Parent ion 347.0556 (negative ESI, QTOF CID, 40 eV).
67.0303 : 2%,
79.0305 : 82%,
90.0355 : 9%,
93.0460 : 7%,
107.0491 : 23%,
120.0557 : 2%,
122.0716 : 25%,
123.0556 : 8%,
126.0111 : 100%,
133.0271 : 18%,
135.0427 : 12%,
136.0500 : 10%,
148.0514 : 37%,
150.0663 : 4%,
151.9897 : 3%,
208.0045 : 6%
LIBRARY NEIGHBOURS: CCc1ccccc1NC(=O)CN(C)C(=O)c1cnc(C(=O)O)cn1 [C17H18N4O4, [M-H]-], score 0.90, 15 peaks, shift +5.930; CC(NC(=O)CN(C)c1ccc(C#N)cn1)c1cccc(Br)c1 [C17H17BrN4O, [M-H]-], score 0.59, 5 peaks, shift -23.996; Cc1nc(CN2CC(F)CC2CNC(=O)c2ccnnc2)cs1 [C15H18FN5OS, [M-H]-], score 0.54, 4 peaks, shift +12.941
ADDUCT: [M-H]-
FORMULA: C15H13ClN4O4
SMILES: CN(CC(=O)Nc1ccccc1Cl)C(=O)c1cnc(C(=O)O)cn1
NAME: 5-({[(2-chlorophenyl)carbamoyl]methyl}(methyl)carbamoyl)pyrazine-2-carboxylic acid
